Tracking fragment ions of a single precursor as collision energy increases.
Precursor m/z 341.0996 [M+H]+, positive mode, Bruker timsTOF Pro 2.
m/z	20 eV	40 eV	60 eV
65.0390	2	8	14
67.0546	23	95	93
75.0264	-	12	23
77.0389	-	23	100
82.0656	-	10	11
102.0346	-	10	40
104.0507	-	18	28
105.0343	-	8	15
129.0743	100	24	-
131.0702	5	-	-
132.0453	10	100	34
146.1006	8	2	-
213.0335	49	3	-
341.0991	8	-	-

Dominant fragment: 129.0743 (C7H13S+) at low energy, 77.0389 (C6H5+) at high energy.
{"formula": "C15H20N2O3S2", "smiles": "CCSC1CCC(NS(=O)(=O)Cc2noc3ccccc23)C1"}
